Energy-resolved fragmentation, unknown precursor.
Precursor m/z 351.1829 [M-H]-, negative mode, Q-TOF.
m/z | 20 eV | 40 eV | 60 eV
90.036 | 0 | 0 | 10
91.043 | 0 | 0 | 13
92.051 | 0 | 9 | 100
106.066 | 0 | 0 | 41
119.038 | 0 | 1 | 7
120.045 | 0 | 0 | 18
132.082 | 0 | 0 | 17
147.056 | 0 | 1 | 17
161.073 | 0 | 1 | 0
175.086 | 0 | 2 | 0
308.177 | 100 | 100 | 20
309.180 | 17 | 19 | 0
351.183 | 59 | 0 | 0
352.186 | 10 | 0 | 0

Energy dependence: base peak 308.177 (C19H22N3O-) at low CE -> 92.051 (C6H6N-) at high CE.
{"fragments": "308.177 C19H22N3O-, 147.056 C8H7N2O-, 132.082 C9H10N-, 120.045 C7H6NO-, 106.066 C7H8N-, 92.051 C6H6N-, 91.043 C6H5N-, 90.036 C6H4N-", "formula": "C20H24N4O2", "smiles": "Cc1cccc(N2CCN(C(=O)c3ccc(NC(N)=O)cc3)CC2C)c1"}
